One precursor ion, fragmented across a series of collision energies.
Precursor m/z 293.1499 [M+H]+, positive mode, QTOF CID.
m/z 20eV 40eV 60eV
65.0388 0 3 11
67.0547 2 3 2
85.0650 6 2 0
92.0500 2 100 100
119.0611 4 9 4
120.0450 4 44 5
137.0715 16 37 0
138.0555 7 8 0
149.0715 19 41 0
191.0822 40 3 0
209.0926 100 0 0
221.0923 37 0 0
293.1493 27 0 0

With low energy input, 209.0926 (C10H13N2O3+) is the prominent product ion; with high energy input, 92.0500 (C6H6N+) is.
Fragments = 221.0923 C11H13N2O3+, 209.0926 C10H13N2O3+, 191.0822 C10H11N2O2+, 149.0715 C8H9N2O+, 137.0715 C7H9N2O+, 120.0450 C7H6NO+, 92.0500 C6H6N+, 65.0388 C5H5+
Formula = C15H20N2O4
Smiles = n1c(C)cccc1C(=O)N(CCC(=O)O)C1CCOCC1
